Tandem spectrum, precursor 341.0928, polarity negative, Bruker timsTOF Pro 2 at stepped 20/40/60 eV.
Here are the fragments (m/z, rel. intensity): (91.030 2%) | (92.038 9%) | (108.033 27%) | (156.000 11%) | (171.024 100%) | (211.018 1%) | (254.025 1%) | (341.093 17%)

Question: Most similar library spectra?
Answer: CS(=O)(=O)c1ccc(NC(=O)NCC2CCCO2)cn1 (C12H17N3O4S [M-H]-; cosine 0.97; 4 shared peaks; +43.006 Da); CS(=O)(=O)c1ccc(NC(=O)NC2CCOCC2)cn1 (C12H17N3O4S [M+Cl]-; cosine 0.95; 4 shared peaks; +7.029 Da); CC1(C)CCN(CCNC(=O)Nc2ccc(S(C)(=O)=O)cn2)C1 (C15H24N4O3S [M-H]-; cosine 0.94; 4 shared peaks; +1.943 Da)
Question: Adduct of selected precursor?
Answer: [M-H]-
Question: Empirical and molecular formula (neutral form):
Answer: C13H18N4O5S
Question: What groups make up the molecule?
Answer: amide, sulfone, urea, pyridine, morpholine
Question: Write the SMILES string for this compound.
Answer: CS(=O)(=O)c1ccc(NC(=O)NCC(=O)N2CCOCC2)cn1
